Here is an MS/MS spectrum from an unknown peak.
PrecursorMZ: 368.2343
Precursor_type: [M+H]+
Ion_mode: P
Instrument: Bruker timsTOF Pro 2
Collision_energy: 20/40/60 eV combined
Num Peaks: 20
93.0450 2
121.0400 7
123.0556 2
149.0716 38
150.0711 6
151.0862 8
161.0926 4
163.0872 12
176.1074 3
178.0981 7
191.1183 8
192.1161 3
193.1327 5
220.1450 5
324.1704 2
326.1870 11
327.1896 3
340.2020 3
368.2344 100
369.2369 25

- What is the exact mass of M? 367.2260
- Propose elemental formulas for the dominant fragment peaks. 326.1870 C19H24N3O2+, 163.0872 C9H11N2O+, 149.0716 C8H9N2O+
- What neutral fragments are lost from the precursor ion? C3H6 (propene) to 326.1870
- Molecular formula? C22H29N3O2
- Unsaturation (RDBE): 10
- SMILES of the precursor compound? CCCN(CC)c1ccc(C(=O)N2CCc3cccc(OC)c3CC2)cn1
- Chemical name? N-ethyl-5-(6-methoxy-2,3,4,5-tetrahydro-1H-3-benzazepine-3-carbonyl)-N-propylpyridin-2-amine
